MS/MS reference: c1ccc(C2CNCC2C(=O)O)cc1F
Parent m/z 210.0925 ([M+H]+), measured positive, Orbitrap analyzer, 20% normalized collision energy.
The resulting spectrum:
147.0605 26
149.0761 5
163.0554 29
174.0717 3
192.0820 100
210.0926 58
